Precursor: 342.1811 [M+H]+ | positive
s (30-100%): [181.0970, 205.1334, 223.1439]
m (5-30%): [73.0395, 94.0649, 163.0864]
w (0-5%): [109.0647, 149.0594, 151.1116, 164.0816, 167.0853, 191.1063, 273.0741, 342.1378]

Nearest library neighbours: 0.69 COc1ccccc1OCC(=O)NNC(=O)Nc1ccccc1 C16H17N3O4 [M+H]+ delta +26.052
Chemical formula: C19H23N3O3
Fragment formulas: 223.1439 C12H19N2O2+; 205.1334 C12H17N2O+; 181.0970 C9H13N2O2+; 163.0864 C9H11N2O+; 151.1116 C10H15O+; 94.0649 C6H8N+; 73.0395 C2H5N2O+
Number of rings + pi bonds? 10
Propose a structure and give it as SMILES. Cc1ccc(C(C)C)c(OCC(=O)NNC(=O)Nc2ccccc2)c1
Proper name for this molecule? 2-[(2-isopropyl-5-methylphenoxy)acetyl]-N-phenylhydrazinecarboxamide
Instrument: Orbitrap ID-X
CE: NCE 15%
